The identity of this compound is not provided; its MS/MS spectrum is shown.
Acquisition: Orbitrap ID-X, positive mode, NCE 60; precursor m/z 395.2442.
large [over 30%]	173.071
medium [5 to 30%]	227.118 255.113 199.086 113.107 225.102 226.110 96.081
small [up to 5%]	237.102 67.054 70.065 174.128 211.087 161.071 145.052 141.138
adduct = [M+H]+
formula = C23H30N4O2
smiles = O=C(C1CCN(c2ccc3cccc(O)c3n2)CC1)N1CCC(N2CCCC2)C1
